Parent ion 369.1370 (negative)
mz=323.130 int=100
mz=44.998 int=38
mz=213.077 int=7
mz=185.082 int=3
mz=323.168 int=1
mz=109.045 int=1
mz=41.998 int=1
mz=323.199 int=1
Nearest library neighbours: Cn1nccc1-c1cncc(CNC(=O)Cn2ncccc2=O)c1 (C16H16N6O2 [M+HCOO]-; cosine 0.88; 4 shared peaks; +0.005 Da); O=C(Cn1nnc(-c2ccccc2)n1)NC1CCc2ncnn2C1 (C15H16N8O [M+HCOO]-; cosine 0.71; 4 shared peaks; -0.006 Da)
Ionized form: [M+HCOO]-
Formulas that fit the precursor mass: C10H19ClF2N8 (-0.4 ppm), C18H17FN4O (+0.5 ppm), C7H20ClF3N8O (-3.9 ppm); 20 CHNOPSFCl formulas within 5 ppm
Molecular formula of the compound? C18H17FN4O
Interpreted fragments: 323.130 C18H16FN4O-
Compound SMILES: Cn1nccc1-c1cncc(CNC(=O)Cc2ccc(F)cc2)c1
Instrument: Orbitrap ID-X
Which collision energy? NCE 20%
